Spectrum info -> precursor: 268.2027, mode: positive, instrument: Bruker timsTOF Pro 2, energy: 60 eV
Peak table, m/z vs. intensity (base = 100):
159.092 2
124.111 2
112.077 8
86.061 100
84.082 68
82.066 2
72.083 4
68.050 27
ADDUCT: [M+H]+
PRECURSOR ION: C14H26N3O2+
DIAGNOSTIC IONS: 84.082 = tetrahydropyridinium (piperidine type)
FORMULA: C14H25N3O2
RDBE: 4
SMILES: O=C(C1CC(O)CN1)N1CCCC(N2CCCC2)C1
